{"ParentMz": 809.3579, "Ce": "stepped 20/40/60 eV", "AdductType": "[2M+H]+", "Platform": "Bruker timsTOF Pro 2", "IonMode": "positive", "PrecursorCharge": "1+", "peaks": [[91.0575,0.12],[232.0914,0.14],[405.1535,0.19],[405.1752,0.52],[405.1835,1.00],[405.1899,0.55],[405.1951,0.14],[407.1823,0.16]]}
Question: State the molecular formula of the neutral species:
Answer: C22H21FN6O
Question: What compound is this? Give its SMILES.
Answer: Cc1nccn1-c1ccc(CNC(=O)NCc2ccc(-c3ccn[nH]3)cc2)cc1F
